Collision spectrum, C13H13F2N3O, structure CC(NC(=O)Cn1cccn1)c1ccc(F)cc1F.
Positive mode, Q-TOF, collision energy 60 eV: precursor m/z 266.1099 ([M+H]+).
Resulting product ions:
74.0163 -- 7
75.0244 -- 24
81.0460 -- 6
95.0301 -- 15
101.0395 -- 100
115.0365 -- 4 (C6H5F2+)
119.0299 -- 3
121.0456 -- 21
129.0453 -- 7
141.0521 -- 7 (C8H7F2+)
Collision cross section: 160.4
